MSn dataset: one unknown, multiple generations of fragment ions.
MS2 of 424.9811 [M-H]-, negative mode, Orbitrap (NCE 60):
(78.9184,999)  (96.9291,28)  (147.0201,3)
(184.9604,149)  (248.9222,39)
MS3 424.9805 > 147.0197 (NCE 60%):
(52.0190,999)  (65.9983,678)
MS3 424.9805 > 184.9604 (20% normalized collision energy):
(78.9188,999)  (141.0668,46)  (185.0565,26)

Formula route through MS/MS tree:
C16H14BrN2O5S- -(C9H8N2O4S)-> C7H6BrO-
1. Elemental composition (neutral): C16H15BrN2O5S
2. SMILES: COc1cc2onc(C)c2cc1NS(=O)(=O)c1cc(Br)ccc1OC
